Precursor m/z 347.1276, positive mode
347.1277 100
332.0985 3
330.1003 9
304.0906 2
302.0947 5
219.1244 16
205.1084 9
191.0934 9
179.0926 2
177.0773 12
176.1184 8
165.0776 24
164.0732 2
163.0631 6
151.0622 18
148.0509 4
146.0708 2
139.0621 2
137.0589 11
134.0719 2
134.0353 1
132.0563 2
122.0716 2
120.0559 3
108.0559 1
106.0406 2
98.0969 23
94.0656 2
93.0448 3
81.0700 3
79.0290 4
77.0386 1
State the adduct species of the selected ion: [M+H]+. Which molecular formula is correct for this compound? C17H19ClN4O2. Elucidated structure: NC(=O)c1ccc(N2CCCC(COc3ccccc3Cl)C2)nn1. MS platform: Bruker timsTOF Pro 2. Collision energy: stepped 20/40/60 eV. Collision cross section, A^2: 177.2.
